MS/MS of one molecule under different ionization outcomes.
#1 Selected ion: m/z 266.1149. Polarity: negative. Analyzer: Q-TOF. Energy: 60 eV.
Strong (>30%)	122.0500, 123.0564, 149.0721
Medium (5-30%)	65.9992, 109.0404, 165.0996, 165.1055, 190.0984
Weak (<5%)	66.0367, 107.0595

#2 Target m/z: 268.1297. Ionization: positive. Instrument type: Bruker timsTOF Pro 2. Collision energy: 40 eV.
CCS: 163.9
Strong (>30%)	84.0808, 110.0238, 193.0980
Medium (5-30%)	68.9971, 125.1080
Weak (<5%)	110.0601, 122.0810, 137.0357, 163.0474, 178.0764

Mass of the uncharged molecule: 267.1222 from 266.1149 as [M-H]-; 267.1224 from 268.1297 as [M+H]+.
Formula	C12H17N3O4
Fragments	from the [M+H]+ precursor, 193.0980 C10H13N2O2+; 178.0764 C9H10N2O2+; 137.0357 C6H5N2O2+; 125.1080 C7H13N2+; 68.9971 C3HO2+
Smiles	Cc1nc(C(C)(C)C)[nH]c(=O)c1C(=O)NCC(=O)O
